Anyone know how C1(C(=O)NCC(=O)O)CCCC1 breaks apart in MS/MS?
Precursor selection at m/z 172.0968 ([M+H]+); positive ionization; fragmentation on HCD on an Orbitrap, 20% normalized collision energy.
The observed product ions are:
mz,intensity
69.070,100
97.065,21
76.039,7
